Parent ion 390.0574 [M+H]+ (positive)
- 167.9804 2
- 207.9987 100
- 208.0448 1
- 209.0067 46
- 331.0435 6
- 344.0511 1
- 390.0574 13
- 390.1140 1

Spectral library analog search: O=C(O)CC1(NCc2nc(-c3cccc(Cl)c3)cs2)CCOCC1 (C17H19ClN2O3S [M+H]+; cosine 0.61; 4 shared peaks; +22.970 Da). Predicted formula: C19H16ClNO4S. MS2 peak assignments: 331.0435 C17H14ClNO2S+, 207.9987 C10H7ClNS+. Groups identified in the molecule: carboxylic acid; benzene ring; thiazole; aryl chloride. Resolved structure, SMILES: Cc1cc(OCc2nc(-c3ccccc3Cl)cs2)ccc1OCC(=O)O. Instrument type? Orbitrap ID-X. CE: 20% (normalized).
